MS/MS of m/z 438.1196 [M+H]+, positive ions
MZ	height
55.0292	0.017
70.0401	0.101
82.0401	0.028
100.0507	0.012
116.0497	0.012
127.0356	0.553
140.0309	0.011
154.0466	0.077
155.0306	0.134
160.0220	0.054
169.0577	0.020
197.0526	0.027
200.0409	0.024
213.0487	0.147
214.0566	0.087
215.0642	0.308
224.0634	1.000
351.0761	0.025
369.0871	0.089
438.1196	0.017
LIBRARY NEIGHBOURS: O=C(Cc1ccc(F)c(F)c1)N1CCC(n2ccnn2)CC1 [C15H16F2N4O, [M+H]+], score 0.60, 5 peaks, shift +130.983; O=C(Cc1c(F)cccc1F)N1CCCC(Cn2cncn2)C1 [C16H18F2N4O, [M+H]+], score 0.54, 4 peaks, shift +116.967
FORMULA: C22H17F2N5OS
FRAGMENTS: 224.0634 C10H8F2N3O+; 215.0642 C12H11N2S+; 155.0306 C8H5F2O+; 127.0356 C7H5F2+; 70.0401 C2H4N3+
RDBE: 16
SMILES: c1(-c2ccc(C#N)cc2)csc(C(C)C(O)(Cn2cncn2)c2ccc(F)cc2F)n1
NAME: Ravuconazole
INSTRUMENT: Orbitrap ID-X
COLLISION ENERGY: stepped or merged NCE 20/30/60
